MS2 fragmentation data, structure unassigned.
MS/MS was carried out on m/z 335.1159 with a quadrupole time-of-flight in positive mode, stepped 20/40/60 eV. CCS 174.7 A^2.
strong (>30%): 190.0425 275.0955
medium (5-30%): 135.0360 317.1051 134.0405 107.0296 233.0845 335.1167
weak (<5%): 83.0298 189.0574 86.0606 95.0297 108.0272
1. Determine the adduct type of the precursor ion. [M+H]+
2. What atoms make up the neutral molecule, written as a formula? C15H15FN4O4
3. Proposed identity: 2-{4-[2-(4-fluorophenyl)-2H-1,2,3-triazole-4-carbonyl]morpholin-3-yl}acetic acid
4. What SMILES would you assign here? c1cc(-n2ncc(C(=O)N3CCOCC3CC(=O)O)n2)ccc1F
